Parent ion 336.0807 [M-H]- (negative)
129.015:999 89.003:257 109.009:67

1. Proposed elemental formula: C15H13F2N3O4
2. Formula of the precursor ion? C15H12F2N3O4-
3. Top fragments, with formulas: 129.015 C6H3F2O-, 109.009 C6H2FO-, 89.003 C6HO-
4. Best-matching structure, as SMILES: N1(C(=O)c2cc(C(=O)O)[nH]n2)CCC(Oc2cc(F)cc(F)c2)C1
5. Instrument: Bruker timsTOF Pro 2
6. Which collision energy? 60 eV
7. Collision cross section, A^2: 180.6
